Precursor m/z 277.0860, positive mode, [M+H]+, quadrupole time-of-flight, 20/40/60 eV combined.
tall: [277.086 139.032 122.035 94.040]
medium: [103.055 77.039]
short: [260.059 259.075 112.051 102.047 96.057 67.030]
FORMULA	C13H13ClN4O
SMILES	n1ccnc(N)c1C(=O)NCCc1ccc(Cl)cc1
